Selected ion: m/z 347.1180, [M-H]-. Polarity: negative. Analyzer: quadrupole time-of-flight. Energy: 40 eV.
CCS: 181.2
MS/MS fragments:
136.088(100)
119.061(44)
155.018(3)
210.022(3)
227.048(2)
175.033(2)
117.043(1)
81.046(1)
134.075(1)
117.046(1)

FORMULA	C16H20N4O3S
SMILES	CS(=O)(=O)c1ccc(CNC(=O)NC2CCCc3cn[nH]c32)cc1
